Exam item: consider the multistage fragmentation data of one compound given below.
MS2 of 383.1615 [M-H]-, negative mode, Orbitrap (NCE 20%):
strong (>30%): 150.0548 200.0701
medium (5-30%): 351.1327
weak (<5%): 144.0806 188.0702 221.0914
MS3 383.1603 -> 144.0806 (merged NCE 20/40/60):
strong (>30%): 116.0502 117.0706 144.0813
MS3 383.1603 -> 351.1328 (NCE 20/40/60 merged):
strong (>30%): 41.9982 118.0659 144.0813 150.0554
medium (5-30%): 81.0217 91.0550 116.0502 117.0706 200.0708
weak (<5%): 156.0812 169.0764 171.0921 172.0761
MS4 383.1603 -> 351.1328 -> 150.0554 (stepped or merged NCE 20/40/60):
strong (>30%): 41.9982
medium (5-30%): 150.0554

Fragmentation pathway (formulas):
C21H23N2O5- -(CH4O)-> C20H19N2O4- -(C12H11NO2)-> C8H8NO2-
{"formula": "C21H24N2O5", "smiles": "COC(=O)C(Cc1ccccc1)NC(=O)CCNC(=O)c1cccc(OC)c1"}
